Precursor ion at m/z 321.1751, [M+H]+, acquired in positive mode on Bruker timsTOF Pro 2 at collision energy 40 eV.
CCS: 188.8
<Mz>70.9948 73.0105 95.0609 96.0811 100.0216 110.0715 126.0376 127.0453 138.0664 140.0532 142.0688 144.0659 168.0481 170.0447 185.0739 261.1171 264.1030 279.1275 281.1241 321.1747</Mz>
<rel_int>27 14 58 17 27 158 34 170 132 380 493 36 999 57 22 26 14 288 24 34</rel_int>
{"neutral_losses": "C3H6 (propene) to 279.1275", "formula": "C16H24N4OS", "smiles": "Cc1nc(C(C)C)sc1C(=O)Nc1c(C)nn(C(C)C)c1C", "name": "N-[3,5-dimethyl-1-(propan-2-yl)-1H-pyrazol-4-yl]-4-methyl-2-(propan-2-yl)-1,3-thiazole-5-carboxamide"}
